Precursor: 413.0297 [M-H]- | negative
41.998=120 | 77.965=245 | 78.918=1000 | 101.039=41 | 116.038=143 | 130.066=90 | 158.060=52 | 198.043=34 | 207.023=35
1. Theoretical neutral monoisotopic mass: 414.0379
2. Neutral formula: C20H16BrFN2O2
3. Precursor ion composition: C20H15BrFN2O2-
4. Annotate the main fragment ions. 130.066 C9H8N-; 78.918 Br-; 41.998 CNO-
5. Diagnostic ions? 78.918 = bromide, 41.998 = cyanate
6. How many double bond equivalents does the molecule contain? 13
7. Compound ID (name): N-[(1R,2S)-2-(4-bromo-3-fluorophenyl)cyclopropyl]-2-methyl-1-oxo-1,2-dihydroisoquinoline-4-carboxamide
8. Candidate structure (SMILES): Cn1cc(C(=O)NC2CC2c2ccc(Br)c(F)c2)c2ccccc2c1=O
9. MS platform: Orbitrap ID-X
10. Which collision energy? NCE 60
